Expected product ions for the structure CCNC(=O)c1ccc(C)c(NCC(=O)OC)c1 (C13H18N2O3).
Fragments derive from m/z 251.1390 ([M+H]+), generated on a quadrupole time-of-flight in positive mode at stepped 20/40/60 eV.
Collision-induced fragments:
above 30% of base peak: 120.081 [C8H10N+] / 191.119 [C11H15N2O+]
5-30%: 77.039 [C6H5+] / 89.039 [C7H5+] / 91.054 [C7H7+] / 106.065 [C7H8N+] / 107.073 [C7H9N+] / 117.058 [C8H7N+] / 118.065 [C8H8N+] / 163.087 [C9H11N2O+] / 180.103 [C10H14NO2+] / 206.082 [C11H12NO3+] / 251.140 [C13H19N2O3+]
below 5%: 145.076 [C9H9N2+]
Ion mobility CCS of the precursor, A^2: 157.1
